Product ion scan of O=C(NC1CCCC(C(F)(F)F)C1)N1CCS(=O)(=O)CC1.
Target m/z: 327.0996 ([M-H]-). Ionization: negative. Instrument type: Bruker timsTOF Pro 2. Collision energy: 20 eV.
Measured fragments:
S (over 30%): 134.0283 [C4H8NO2S-] | M (5 to 30%): 209.0915 [C8H12F3N2O-], 235.1061 [C10H14F3N2O-], 327.0998 [C12H18F3N2O3S-] | W (up to 5%): 136.0242, 263.1382 [C12H18F3N2O-]
Collision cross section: 170.9
